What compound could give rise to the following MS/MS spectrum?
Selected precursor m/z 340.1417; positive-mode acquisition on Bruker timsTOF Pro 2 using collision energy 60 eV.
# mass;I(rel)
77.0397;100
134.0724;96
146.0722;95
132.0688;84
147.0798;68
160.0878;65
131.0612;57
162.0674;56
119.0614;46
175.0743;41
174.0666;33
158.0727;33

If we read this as [M+H]+, the neutral should be 340.1417 - 1.0073 = 339.1344 Da.
Entry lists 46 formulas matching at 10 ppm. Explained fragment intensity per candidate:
C14H18FN5O4 +0.4 ppm, 100%
C17H17N5O3 +3.8 ppm, 100%
C22H17N3O -8.1 ppm, 100%
Tie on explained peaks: C17H17N5O3 vs C22H17N3O. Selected C17H17N5O3 at +3.8 ppm, RDBE 12.
Fragment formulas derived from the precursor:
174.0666 C9H8N3O+, loss of C8H10N2O2
77.0397 C6H5+, loss of C11H13N5O3; phenyl
Identification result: N-[4-methoxy-3-(5-methyl-1H-1,2,3,4-tetrazol-1-yl)phenyl]-2-phenoxyacetamide (C17H17N5O3) with SMILES COc1ccc(NC(=O)COc2ccccc2)cc1-n1nnnc1C.
